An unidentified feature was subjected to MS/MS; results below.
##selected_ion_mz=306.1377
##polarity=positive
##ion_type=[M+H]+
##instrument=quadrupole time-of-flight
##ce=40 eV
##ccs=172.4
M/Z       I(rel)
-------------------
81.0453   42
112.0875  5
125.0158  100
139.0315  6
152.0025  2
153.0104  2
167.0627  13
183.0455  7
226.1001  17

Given [M+H]+, one obtains M = 306.1377 - 1.0073 = 305.1304 Da.
Searched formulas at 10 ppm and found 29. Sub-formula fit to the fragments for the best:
C11H17F2N5O3 +1.6 ppm, 100%
C14H19N5OS -2.0 ppm, 100%
C16H20ClN3O +3.1 ppm, 100%
C15H20N3O2P +3.6 ppm, 100%
Fragment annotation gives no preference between C16H20ClN3O and C11H17F2N5O3; C16H20ClN3O is the formula (+3.1 ppm, RDBE 8).
Subformula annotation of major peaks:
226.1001 C12H17ClNO+, loss of C4H4N2
183.0455 C9H10ClNO+, loss of C7H11N2
167.0627 C10H12Cl+, loss of C6H9N3O
125.0158 C7H6Cl+, loss of C9H15N3O; chlorobenzyl
112.0875 C5H10N3+, loss of C11H11ClO
81.0453 C4H5N2+, loss of C12H16ClNO
These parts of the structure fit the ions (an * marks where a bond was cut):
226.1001 *N(C)C(=O)C(c1cccc(Cl)c1)C(C)C
183.0455 *C(C(=O)N(*)C)c1cccc(Cl)c1
167.0627 *C(c1cccc(Cl)c1)C(C)C
125.0158 *C(*)c1cccc(Cl)c1
Answer: C16H20ClN3O, CC(C)C(C(=O)N(C)Cc1c[nH]cn1)c1cccc(Cl)c1
